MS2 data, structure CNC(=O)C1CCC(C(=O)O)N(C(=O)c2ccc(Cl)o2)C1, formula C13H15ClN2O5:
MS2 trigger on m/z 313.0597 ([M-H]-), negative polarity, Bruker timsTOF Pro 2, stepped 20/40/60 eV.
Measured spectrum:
msms = [(72.0455, 2), (141.1036, 14), (148.0769, 4), (152.0720, 31), (166.0080, 9), (176.0721, 17), (233.0930, 100), (313.0593, 71)]
Ion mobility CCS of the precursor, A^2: 170.5
